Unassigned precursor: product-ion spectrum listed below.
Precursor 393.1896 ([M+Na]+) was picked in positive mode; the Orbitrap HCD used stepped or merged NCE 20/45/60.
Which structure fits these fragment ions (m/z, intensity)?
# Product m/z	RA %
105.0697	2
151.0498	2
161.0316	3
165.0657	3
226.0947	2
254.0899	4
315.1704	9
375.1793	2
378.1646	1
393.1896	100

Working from [M+Na]+: M = 393.1896 - 22.9892 = 370.2004 Da.
Even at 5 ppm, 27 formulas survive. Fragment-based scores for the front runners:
C20H26N4O3 -0.3 ppm, 100%
C15H27ClN8O +2.0 ppm, 89%
C13H26N10OS -2.2 ppm, 82%
C14H27N8O2P +2.5 ppm, 89%
C17H27FN4O4 -3.4 ppm, 81%
In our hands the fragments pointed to C20H26N4O3: -0.3 ppm, RDBE 10.
Fragment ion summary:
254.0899 C12H13N3NaO2+, loss of C8H13NO
161.0316 C6H6N2NaO2+, loss of C14H20N2O
Spectrum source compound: Cc1c(NC(=O)CNC(=O)C2CCCCC2)c(=O)n(-c2ccccc2)n1C, C20H26N4O3.
Some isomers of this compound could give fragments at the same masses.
